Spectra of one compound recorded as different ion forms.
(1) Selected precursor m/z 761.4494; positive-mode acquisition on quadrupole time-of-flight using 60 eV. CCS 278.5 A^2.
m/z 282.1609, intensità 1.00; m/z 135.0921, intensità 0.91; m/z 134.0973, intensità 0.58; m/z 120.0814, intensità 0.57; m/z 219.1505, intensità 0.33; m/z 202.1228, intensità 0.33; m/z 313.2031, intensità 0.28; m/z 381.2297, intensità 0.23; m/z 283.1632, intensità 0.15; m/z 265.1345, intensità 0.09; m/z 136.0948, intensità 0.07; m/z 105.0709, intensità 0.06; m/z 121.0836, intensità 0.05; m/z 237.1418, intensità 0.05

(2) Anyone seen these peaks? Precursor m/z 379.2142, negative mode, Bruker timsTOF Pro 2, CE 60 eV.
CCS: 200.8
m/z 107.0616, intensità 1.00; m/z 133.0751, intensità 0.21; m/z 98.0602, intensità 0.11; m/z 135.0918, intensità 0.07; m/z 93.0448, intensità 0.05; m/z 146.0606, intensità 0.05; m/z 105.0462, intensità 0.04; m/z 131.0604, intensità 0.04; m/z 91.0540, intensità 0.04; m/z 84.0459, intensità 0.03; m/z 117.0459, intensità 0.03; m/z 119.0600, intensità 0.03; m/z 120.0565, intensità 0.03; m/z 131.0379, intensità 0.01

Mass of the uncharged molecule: 380.2211 from 761.4494 as [2M+H]+, 380.2215 from 379.2142 as [M-H]-.
- Molecular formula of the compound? C22H28N4O2
- Fragmentation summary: from the [2M+H]+ precursor, 282.1609 C17H20N3O+, 219.1505 C13H19N2O+, 135.0921 C8H11N2+, 134.0973 C9H12N+, 120.0814 C8H10N+
- Putative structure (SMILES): c1(CNC(=O)C2c3c[nH]nc3CCC2C)ccccc1CN(C)C(=O)C1CC1
